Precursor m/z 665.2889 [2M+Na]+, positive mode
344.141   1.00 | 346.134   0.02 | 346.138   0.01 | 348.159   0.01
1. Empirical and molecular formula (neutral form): C16H23N3O2S
2. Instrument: Bruker timsTOF Pro 2
3. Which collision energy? 20/40/60 eV combined
